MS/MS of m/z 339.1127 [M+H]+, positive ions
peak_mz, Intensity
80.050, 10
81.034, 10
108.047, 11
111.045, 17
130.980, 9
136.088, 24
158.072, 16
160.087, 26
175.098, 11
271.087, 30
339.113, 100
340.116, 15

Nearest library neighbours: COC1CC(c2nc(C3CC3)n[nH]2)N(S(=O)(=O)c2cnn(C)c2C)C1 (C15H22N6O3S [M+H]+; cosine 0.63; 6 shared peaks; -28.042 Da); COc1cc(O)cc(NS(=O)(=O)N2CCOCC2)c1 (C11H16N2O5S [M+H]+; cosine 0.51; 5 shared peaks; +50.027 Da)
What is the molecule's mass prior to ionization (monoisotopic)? 338.1049
Possible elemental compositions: C14H18N4O4S (+1.6 ppm), C11H16F2N4O6 (+4.8 ppm), C10H14N10O2S (+9.6 ppm); 82 CHNOPSFCl formulas within 10 ppm
Give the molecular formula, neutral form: C14H18N4O4S
Q: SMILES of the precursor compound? COC1CC(c2nc(C3CC3)n[nH]2)N(S(=O)(=O)c2ccco2)C1
Name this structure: 3-cyclopropyl-5-[(2S,4R)-1-(furan-2-sulfonyl)-4-methoxypyrrolidin-2-yl]-1H-1,2,4-triazole
Instrument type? Bruker timsTOF Pro 2
Collision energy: 20/40/60 eV combined
Collision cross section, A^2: 173.3
